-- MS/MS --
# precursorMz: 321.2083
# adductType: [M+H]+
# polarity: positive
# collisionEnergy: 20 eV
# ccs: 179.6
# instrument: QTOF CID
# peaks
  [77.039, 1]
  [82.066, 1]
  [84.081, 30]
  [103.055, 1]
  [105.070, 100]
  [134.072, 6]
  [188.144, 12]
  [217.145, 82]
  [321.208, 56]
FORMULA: C20H24N4
SMILES: Cc1ccc(C#N)c(NC2CCN(C(C)c3ccccc3)CC2)n1
